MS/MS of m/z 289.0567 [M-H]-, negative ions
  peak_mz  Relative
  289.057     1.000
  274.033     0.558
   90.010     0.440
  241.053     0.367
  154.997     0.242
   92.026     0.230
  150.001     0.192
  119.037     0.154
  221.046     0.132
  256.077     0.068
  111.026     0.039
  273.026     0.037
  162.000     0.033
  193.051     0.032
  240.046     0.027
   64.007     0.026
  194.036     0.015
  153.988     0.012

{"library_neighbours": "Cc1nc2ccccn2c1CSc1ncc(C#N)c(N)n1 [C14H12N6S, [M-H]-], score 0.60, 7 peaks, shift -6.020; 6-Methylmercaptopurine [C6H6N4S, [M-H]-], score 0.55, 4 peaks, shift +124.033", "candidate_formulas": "C13H11FN4OS (+0.7 ppm), C11H16FN2O2PS (-5.0 ppm), C7H13F3N4O3S (-7.1 ppm), C14H20Cl2S (-7.9 ppm), C9H13F3O7 (+9.1 ppm); 50 CHNOPSFCl formulas within 10 ppm", "formula": "C13H11FN4OS", "precursor_ion": "C13H10FN4OS-", "fragments": "274.033 C12H7FN4OS-; 154.997 C7H4FOS-; 90.010 C4N3-", "groups": "methoxy; nitrile; thioether; benzene ring; pyrimidine; aryl fluoride", "smiles": "COc1ccc(CSc2ncc(C#N)c(N)n2)cc1F", "instrument": "Bruker timsTOF Pro 2", "collision_energy": "stepped 20/40/60 eV", "ccs": "167.2"}
